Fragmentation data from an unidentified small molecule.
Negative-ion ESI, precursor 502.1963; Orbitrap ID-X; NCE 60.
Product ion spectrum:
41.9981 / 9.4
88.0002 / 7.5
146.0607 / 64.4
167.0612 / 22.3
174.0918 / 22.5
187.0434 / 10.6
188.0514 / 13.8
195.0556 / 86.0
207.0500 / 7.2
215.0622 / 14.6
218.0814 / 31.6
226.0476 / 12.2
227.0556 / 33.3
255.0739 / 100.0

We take [M-H]-, so the intact neutral weighs 502.1963 + 1.0073 = 503.2036 Da.
formula_candidates=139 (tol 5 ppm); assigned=C26H28F3N3O4; error=+0.8 ppm; rdbe=13
Interpretation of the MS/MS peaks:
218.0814 C12H12NO3-, loss of C14H15F3N2O
215.0622 C12H8FN2O-, loss of C14H19F2NO3
174.0918 C11H12NO-, loss of C15H15F3N2O3
167.0612 C11H7N2-, loss of C15H20F3NO4
146.0607 C9H8NO-, loss of C17H19F3N2O3
41.9981 CNO-, loss of C25H27F3N2O3; cyanate
Answer: glucagon receptor antagonists-4; C26H28F3N3O4; CCCC(Oc1cc(C)c(-n2cc(C(F)(F)F)cn2)c(C)c1)c1ccc(C(=O)NCCC(=O)O)cc1
Note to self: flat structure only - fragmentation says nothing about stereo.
